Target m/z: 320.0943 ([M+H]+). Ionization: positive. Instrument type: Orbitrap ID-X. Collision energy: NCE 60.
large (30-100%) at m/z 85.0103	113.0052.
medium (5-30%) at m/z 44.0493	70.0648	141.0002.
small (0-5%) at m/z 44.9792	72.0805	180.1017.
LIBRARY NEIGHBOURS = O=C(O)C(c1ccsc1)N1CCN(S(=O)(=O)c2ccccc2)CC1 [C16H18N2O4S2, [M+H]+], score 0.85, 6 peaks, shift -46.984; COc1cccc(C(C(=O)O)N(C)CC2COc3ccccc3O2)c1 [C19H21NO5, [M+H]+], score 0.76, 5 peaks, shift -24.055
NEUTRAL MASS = 319.0878
CANDIDATE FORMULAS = C11H24Cl2NO3P (-0.2 ppm), C19H14ClN3 (-1.9 ppm), C16H17NO4S (-2.5 ppm), C10H22ClNO6S (+4.3 ppm); 30 CHNOPSFCl formulas within 5 ppm
FORMULA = C16H17NO4S
PRECURSOR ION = C16H18NO4S+
FRAGMENTS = 113.0052 C5H5OS+, 85.0103 C4H5S+, 44.0493 C2H6N+
GROUPS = carboxylic acid; tertiary amine; benzene ring; thiophene
SMILES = CN(CC1COc2ccccc2O1)C(C(=O)O)c1ccsc1
